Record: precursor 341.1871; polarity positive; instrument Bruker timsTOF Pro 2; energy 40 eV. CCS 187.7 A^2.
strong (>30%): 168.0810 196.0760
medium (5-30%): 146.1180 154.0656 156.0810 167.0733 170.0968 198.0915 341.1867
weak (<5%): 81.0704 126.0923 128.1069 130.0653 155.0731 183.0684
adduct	[M+H]+
formula	C20H24N2O3
name	rac-[5-(hydroxymethyl)-1-[(1R,2R)-2-(quinolin-4-yl)cyclopropanecarbonyl]piperidin-3-yl]methanol
smiles	O=C(C1CC1c1ccnc2ccccc12)N1CC(CO)CC(CO)C1
